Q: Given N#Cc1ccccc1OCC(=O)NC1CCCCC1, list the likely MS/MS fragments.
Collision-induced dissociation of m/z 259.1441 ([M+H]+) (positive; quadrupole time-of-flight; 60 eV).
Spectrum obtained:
Minor (below 5%) at m/z 74.0153 [C6H2+],105.0338 [C7H5O+].
Intermediate (5-30%) at m/z 120.0452 [C7H6NO+],77.0386 [C6H5+],75.0231 [C6H3+],104.0495 [C7H6N+],130.0402,92.0497 [C6H6N+],132.0448 [C8H6NO+],76.0183.
Dominant (above 30% of base peak) at m/z 102.0340 [C7H4N+].
Ion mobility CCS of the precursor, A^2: 162.0
